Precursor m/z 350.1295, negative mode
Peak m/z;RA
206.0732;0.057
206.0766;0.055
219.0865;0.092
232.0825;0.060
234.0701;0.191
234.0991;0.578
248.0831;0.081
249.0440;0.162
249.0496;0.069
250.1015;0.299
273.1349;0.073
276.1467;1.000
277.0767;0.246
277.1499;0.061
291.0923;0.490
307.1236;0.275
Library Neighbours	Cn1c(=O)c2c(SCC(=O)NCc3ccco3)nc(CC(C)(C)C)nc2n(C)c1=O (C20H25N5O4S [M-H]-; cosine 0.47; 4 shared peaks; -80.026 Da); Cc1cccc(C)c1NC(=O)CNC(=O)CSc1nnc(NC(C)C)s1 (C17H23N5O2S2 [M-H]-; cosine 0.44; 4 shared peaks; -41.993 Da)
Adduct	[M-H]-
Formula	C15H21N5O3S
Smiles	CCCn1c(=O)n(C)c(=O)c2c(SCC(N)=O)nc(C(C)C)nc21
Instrument	Bruker timsTOF Pro 2
Collision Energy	40 eV
Ccs	181.9
